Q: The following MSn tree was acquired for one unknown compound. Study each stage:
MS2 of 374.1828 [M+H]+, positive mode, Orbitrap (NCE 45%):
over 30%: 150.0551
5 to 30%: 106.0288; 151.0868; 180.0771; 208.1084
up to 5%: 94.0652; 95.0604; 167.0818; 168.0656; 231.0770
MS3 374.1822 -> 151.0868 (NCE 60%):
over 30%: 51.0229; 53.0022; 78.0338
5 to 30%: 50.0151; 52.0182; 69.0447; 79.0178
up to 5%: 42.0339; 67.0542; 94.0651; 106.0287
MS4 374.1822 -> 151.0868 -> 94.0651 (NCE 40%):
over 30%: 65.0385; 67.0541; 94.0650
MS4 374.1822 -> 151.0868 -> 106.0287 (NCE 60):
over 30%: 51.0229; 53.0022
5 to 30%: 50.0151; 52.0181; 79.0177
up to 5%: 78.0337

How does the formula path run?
C18H24N5O4+ -(C10H13N3O3)-> C8H11N2O+ -(C2H3NO)-> C6H8N+
C18H24N5O4+ -(C10H13N3O3)-> C8H11N2O+ -(C2H7N)-> C6H4NO+
FORMULA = C18H23N5O4
SMILES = Cn1c(N2CCC(NCc3cc4c(cn3)OCCO4)C2)cc(=O)n(C)c1=O
